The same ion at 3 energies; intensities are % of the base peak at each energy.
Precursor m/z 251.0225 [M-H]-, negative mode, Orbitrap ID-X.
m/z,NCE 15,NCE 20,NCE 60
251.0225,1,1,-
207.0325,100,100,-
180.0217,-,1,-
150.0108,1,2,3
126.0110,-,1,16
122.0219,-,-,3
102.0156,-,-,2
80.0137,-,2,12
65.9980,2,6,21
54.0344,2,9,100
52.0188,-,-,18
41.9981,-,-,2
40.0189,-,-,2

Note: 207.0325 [C10H8ClN2O-] is the top peak at low CE, replaced by 54.0344 [C3H4N-] once the energy is high.
Which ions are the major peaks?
207.0325 C10H8ClN2O-, 126.0110 C6H5ClN-, 80.0137 C4H2NO-, 65.9980 C3NO-, 54.0344 C3H4N-, 52.0188 C3H2N-
Best-fit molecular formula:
C11H9ClN2O3
What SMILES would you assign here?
O=C(O)CC1=NN(c2cccc(Cl)c2)C(=O)C1
